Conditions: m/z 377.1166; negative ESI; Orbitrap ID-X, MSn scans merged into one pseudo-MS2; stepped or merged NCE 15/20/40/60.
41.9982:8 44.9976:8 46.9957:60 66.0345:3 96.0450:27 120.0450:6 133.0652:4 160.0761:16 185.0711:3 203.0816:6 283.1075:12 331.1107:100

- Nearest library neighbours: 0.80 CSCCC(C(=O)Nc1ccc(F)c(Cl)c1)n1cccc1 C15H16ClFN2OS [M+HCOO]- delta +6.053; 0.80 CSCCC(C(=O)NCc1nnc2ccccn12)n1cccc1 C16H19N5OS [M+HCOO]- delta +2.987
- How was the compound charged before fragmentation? [M+HCOO]-
- Possible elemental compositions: C13H24F3O2PS (-0.8 ppm), C10H23ClFN4O3P (+1.1 ppm), C20H16F4 (-1.3 ppm), C19H21ClO3 (+1.4 ppm), C17H20N2O3S (-3.2 ppm); 37 CHNOPSFCl formulas within 5 ppm
- Deduce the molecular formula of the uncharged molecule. C17H20N2O3S
- Which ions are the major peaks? 331.1107 C17H19N2O3S-, 283.1075 C16H15N2O3-, 203.0816 C11H11N2O2-, 160.0761 C10H10NO-, 120.0450 C7H6NO-, 96.0450 C5H6NO-, 46.9957 CH3S-, 41.9982 CNO-
- Substructure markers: 41.9982 = cyanate
- Structure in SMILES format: CSCCC(NC(=O)c1ccccc1)C(=O)NCc1ccco1
- What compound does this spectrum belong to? N-[1-{[(2-furylmethyl)amino]carbonyl}-3-(methylsulfanyl)propyl]benzamide
